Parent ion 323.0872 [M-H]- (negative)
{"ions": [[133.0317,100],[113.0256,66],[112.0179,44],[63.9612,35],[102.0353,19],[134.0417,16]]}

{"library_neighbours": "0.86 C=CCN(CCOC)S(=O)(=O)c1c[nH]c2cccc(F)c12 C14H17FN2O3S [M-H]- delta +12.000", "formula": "C15H17FN2O3S", "fragments": "63.9612 O2S-", "name": "3-fluoro-3-methyl-1-[2-(1,2-oxazol-5-yl)benzenesulfonyl]piperidine", "smiles": "CC1(F)CCCN(S(=O)(=O)c2ccccc2-c2ccno2)C1", "instrument": "Bruker timsTOF Pro 2", "collision_energy": "60 eV", "ccs": "166.7"}
